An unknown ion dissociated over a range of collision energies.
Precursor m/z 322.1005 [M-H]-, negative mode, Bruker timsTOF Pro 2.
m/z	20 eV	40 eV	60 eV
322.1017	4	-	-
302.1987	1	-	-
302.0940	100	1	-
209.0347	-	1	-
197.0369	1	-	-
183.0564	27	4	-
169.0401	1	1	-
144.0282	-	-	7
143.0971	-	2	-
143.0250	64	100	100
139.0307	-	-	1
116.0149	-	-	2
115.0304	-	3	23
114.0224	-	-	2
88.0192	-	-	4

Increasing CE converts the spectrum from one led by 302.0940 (C18H12N3O2-) to one led by 143.0250 (C8H3N2O-).
Question: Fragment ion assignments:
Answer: 302.0940 C18H12N3O2-; 183.0564 C11H7N2O-; 143.0250 C8H3N2O-; 115.0304 C7H3N2-
Question: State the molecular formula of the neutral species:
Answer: C18H14FN3O2
Question: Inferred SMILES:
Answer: N#Cc1ccc(F)c(NC(=O)C2CC(=O)N(c3ccccc3)C2)c1
